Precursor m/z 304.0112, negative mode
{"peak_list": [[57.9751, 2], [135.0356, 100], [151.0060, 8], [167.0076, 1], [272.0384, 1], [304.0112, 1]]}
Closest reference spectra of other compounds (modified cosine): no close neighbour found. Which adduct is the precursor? [M-H]-. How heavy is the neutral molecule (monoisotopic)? 305.0190. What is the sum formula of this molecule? C14H9ClFN3S. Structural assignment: Fc1ccc(Nc2nnc(-c3ccc(Cl)cc3)s2)cc1. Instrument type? Orbitrap ID-X. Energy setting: NCE 45.
